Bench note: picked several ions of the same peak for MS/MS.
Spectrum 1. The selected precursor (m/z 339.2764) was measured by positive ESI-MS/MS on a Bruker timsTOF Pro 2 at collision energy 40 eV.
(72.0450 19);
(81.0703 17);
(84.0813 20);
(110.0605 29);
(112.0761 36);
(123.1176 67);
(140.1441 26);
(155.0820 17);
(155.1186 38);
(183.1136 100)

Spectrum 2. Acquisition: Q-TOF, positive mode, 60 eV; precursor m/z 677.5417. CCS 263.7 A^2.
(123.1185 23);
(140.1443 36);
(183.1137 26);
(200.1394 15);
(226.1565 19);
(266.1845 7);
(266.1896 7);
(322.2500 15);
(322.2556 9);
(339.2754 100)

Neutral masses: 338.2691 from 339.2764 as [M+H]+, 338.2672 from 677.5417 as [2M+H]+.
What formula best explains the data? C18H34N4O2
Identify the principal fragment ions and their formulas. from the [2M+H]+ precursor, 339.2754 C18H35N4O2+, 226.1565 C11H20N3O2+, 183.1137 C9H15N2O2+, 140.1443 C9H18N+, 123.1185 C9H15+
SMILES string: CN(C)C(=O)N1CCC(C(=O)NC2CC(C)(C)NC(C)(C)C2)CC1
